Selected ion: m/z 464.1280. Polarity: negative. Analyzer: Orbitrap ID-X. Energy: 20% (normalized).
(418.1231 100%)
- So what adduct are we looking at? [M+HCOO]-
- Formulas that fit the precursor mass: C13H19F2N9O3S (-0.4 ppm), C12H21ClF3N7O4 (+0.6 ppm), C14H27ClFN3O6S (+1.2 ppm), C20H19F2N3O5 (+1.2 ppm), C23H21N3O3S (-1.3 ppm); 93 CHNOPSFCl formulas within 5 ppm
- Formula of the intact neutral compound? C23H21N3O3S
- Determine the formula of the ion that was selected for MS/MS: C24H22N3O5S-
- SMILES: COc1cccc(CCC(=O)Nc2ccc3c(c2)Sc2ncccc2C(=O)N3C)c1
